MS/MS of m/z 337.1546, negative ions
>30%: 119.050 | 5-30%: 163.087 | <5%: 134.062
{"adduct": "[M-H]-", "neutral_mass": "338.1630", "formula": "C20H22N2O3", "fragments": "163.087 C9H11N2O-, 134.062 C8H8NO-, 119.050 C8H7O-", "name": "N-{3-[4-(4-hydroxyphenyl)piperidine-1-carbonyl]phenyl}acetamide", "smiles": "CC(=O)Nc1cccc(C(=O)N2CCC(c3ccc(O)cc3)CC2)c1", "instrument": "Bruker timsTOF Pro 2", "collision_energy": "60 eV", "ccs": "191.2"}
